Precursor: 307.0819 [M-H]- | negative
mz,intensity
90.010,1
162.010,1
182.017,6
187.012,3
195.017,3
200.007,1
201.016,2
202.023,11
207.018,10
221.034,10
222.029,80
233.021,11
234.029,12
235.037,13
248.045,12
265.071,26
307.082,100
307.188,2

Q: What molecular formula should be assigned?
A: C14H11F3N4O
Q: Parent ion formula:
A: C14H10F3N4O-
Q: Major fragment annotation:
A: 265.071 C12H8F3N4-, 248.045 C12H5F3N3-, 234.029 C11H3F3N3-, 222.029 C10H3F3N3-, 202.023 C10H2F2N3-
Q: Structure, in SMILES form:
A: CC(=O)NCCNc1c(C#N)cnc2c(F)c(F)c(F)cc12
Q: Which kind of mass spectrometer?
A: Bruker timsTOF Pro 2
Q: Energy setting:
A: stepped 20/40/60 eV
Q: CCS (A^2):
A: 163.9
